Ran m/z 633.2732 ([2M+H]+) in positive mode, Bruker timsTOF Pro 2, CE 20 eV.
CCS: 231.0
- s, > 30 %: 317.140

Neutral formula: C16H17FN4O2. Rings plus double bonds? 10.
